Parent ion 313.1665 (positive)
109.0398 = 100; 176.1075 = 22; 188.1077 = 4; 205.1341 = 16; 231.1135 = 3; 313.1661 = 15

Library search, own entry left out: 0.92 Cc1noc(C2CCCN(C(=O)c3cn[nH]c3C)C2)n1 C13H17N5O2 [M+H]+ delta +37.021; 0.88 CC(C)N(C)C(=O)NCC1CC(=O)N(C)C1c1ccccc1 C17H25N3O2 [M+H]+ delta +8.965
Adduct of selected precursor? [M+H]+
Possible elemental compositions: C17H20N4O2 (+1.9 ppm), C12H21ClN8 (+4.7 ppm), C13H26ClFN2O3 (-7.6 ppm); 32 CHNOPSFCl formulas within 10 ppm
Write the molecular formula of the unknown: C17H20N4O2
Which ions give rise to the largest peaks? 205.1341 C12H17N2O+; 188.1077 C12H14NO+; 176.1075 C11H14NO+; 109.0398 C5H5N2O+
Key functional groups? amide; lactam; benzene ring; pyrazole
In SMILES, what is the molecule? Cc1[nH]ncc1C(=O)NCC1CC(=O)N(C)C1c1ccccc1
Instrument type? Bruker timsTOF Pro 2
Which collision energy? 20 eV
CCS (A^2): 176.4
